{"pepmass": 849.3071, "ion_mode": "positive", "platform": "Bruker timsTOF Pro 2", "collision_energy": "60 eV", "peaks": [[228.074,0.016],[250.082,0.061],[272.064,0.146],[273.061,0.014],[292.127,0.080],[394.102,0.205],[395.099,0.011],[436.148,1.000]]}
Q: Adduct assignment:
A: [2M+Na]+
Q: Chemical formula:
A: C21H23N3O6
Q: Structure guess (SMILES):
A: CC1=C(C(=O)OC(C)C)C(c2ccc3c(c2)OCO3)c2c(n(C)c(=O)n(C)c2=O)N1
